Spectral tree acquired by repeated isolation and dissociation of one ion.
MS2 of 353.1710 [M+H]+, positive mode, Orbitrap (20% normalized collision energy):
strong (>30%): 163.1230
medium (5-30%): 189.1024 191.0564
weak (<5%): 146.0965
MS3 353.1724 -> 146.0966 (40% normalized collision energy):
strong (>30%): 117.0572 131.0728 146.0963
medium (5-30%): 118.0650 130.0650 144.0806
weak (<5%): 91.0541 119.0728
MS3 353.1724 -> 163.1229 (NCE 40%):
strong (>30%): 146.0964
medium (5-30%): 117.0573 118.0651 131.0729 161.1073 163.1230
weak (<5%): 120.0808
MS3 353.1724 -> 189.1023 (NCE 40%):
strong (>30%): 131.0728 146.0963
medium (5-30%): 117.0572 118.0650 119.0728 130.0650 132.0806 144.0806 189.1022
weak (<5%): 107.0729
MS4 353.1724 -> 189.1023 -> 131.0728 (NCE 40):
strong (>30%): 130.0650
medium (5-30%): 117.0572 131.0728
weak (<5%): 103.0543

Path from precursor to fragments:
C18H21N6O2+ -(C8H9N5O2)-> C10H12N+
C18H21N6O2+ -(C8H6N4O2)-> C10H15N2+
C18H21N6O2+ -(C7H8N4O)-> C11H13N2O+ -(C2H4NO)-> C9H9N+
1. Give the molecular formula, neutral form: C18H20N6O2
2. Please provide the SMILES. O=C(NCc1nc(-c2ccco2)n[nH]1)N1CCC(c2ccccn2)CC1
